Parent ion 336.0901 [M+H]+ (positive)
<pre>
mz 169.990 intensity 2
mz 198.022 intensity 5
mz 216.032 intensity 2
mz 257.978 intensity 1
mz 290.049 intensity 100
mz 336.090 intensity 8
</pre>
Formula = C16H17NO5S
Fragments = 290.049 C14H12NO4S+, 198.022 C8H8NO3S+
Neutral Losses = C2H6O (ethanol) to 290.049
Smiles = CCOC(=O)c1nc(C)sc1C(=O)c1ccc(OC)c(OC)c1
Instrument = Orbitrap ID-X
Collision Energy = NCE 15%
